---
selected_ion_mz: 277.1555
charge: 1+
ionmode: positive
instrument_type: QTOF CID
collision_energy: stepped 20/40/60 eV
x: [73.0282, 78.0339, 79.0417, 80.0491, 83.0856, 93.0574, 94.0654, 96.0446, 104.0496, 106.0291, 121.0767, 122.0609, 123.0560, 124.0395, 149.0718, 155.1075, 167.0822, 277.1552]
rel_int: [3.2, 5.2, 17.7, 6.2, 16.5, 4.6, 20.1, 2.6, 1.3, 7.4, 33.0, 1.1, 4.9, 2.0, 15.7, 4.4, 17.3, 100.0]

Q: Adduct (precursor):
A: [M+H]+
Q: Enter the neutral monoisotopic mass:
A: 276.1474
Q: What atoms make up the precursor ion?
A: C15H21N2O3+
Q: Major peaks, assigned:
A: 167.0822 C8H11N2O2+; 149.0718 C8H9N2O+; 121.0767 C7H9N2+; 106.0291 C6H4NO+; 94.0654 C6H8N+; 83.0856 C6H11+; 80.0491 C5H6N+; 79.0417 C5H5N+
Q: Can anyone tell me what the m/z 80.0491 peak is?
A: C5H6N+
Q: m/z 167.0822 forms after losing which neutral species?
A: C7H10O
Q: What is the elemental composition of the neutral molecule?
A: C15H20N2O3
Q: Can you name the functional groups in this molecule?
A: ester, amide, pyridine
Q: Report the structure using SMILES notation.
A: O=C(NCCOC(=O)C1CCCCC1)c1ccncc1
